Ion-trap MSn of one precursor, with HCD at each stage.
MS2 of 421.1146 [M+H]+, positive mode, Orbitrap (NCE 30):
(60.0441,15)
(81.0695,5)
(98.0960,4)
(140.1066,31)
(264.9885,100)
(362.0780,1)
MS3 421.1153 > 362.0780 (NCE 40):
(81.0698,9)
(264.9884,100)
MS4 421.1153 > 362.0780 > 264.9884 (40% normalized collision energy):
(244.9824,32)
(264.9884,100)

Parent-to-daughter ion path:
C21H23ClFN2O2S+ -(C2H5NO)-> C19H18ClFNOS+ -(C6H11N)-> C13H7ClFOS+
FORMULA: C21H22ClFN2O2S
SMILES: CC(=O)NC1CCC(NC(=O)c2c(F)cccc2Sc2ccc(Cl)cc2)CC1
NAME: 2-[(4-chlorophenyl)sulfanyl]-N-(4-acetamidocyclohexyl)-6-fluorobenzamide
